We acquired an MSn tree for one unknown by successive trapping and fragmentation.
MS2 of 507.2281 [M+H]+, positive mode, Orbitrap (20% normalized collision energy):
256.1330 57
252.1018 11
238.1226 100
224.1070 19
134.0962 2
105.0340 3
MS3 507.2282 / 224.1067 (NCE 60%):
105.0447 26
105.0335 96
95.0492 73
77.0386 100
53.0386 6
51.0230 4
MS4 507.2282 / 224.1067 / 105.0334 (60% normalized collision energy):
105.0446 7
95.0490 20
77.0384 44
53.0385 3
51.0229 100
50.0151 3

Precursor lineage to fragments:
C32H31N2O4+, minus C17H17NO3 gives C15H14NO+, minus C8H9N gives C7H5O+
Formula	C32H30N2O4
Name	Asperphenamate
Smiles	O=C(NC(COC(=O)C(Cc1ccccc1)NC(=O)c1ccccc1)Cc1ccccc1)c1ccccc1
Reported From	Penicillium spathulatum, Begonia nantoensis, Penicillium megasporum and 2 more
